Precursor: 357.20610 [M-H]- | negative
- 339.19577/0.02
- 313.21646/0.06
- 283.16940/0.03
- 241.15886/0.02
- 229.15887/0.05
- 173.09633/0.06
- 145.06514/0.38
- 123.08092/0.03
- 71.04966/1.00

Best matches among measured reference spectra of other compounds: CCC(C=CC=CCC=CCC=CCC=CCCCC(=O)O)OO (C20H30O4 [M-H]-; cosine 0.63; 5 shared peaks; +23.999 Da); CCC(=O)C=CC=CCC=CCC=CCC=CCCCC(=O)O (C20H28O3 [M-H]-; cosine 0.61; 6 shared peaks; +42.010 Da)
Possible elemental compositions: C16H31N4O3P (0.0 ppm), C12H28F2N6O4 (-1.8 ppm), C22H30O4 (-2.9 ppm); 17 CHNOPSFCl formulas within 5 ppm
Provide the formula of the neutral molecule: C22H30O4
Key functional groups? carboxylic acid, ketone, alcohol, steroid-type tetracycle
Title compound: Canrenoic acid
Please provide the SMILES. CC12CCC(=O)C=C1C=CC1C2CCC2(C)C1CCC2(O)CCC(=O)O
Instrument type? Orbitrap ID-X
CE: NCE 60
